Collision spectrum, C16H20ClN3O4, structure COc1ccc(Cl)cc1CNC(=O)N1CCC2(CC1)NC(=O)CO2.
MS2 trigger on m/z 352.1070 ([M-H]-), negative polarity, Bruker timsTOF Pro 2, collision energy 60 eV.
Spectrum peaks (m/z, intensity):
strong (>30%): 96.0462
medium (5-30%): 68.0507 97.0772 108.0454 126.0563 155.0814
weak (<5%): 107.0533
